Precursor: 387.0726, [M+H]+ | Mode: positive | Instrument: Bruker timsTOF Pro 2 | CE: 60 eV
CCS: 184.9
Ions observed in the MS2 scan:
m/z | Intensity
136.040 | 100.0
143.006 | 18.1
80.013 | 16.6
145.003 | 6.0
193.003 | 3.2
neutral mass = 386.0645
precursor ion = C17H15ClF3N2O3+
fragments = 193.003 C8H5ClF3+, 136.040 C7H6NO2+, 80.013 C4H2NO+
formula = C17H14ClF3N2O3
rdbe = 10
groups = amide, benzene ring, pyridine, trifluoromethyl, aryl chloride
smiles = CN(C(=O)c1ccc2c(n1)OCCO2)C(c1ccc(Cl)cc1)C(F)(F)F
